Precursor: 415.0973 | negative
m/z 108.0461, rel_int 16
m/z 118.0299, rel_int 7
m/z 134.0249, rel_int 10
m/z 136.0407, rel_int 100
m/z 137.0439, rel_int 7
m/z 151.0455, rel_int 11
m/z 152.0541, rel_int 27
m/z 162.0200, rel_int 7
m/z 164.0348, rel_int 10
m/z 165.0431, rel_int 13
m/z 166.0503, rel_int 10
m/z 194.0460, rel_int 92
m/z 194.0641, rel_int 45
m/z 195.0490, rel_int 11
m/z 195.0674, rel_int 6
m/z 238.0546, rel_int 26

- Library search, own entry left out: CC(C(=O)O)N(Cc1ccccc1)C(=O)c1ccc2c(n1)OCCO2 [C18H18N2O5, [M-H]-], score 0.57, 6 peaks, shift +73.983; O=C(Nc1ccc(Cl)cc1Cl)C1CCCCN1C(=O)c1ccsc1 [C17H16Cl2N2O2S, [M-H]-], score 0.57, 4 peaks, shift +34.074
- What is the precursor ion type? [M-H]-
- Formulas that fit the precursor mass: C20H20N2O6S (+0.9 ppm), C12H21F5N2O6S (+1.3 ppm), C11H20ClF2N8O3P (-1.6 ppm), C13H23ClFN4O6P (+4.3 ppm); 238 CHNOPSFCl formulas within 10 ppm
- What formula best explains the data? C20H20N2O6S
- Label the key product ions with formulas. 238.0546 C11H12NO3S-, 194.0641 C10H12NOS-, 194.0460 C9H8NO4-, 152.0541 C8H10NS-, 136.0407 C7H6NO2-
- Structural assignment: CC(=O)Nc1sc2c(c1C(=O)OCC(=O)Nc1ccc3c(c1)OCO3)CCCC2
- Instrument: Bruker timsTOF Pro 2
- CE: 40 eV
- Collision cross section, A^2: 198.5
